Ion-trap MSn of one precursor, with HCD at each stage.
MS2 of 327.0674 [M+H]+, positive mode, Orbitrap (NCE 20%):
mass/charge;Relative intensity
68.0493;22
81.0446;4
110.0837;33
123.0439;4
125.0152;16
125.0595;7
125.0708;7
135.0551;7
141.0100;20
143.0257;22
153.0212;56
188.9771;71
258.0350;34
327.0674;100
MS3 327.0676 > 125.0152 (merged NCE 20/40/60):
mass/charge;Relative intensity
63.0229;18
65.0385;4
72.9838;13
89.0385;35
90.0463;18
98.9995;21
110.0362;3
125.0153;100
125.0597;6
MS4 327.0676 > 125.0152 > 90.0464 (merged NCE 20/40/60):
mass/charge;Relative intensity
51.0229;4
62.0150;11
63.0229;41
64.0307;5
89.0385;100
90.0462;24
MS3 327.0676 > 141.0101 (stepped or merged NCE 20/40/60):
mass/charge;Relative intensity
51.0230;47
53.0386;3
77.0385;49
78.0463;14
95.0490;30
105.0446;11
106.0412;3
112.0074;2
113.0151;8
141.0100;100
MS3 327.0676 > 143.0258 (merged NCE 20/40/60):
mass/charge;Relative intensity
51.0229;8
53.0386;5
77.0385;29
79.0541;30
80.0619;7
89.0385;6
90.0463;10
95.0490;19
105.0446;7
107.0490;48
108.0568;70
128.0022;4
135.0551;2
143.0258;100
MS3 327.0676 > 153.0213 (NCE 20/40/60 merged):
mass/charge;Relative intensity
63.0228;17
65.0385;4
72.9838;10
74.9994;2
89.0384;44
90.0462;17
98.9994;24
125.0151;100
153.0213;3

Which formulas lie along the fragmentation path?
C13H16ClN4O2S+ -(C6H10N4O2S)-> C7H6Cl+ -(Cl)-> C7H6+
Neutral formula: C13H15ClN4O2S. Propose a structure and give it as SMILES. Cc1ccc(Cl)cc1S(=O)(=O)N1CCC(n2ccnn2)C1.
